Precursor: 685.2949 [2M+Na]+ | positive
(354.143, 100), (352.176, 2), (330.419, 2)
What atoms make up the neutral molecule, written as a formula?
C17H21N3O4
Write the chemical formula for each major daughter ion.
354.143 C17H21N3NaO4+
Which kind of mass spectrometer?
Bruker timsTOF Pro 2
CE:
20 eV
Collision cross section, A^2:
254.1
